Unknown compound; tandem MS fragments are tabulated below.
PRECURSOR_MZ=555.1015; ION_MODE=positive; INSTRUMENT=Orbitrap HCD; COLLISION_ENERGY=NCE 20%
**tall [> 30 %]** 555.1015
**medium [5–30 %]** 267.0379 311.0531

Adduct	[M+Na]+
Formula	C27H20N2O10
Smiles	COc1ccc(C(=O)OC2C=COC=C3C=C4C(=O)N(C)C(=O)C(=O)N4C32)cc1Oc1cc(C=O)ccc1O
Name	Dethiosecoemestrin
Reported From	Aspergillus striatus, Aspergillus foveolatus
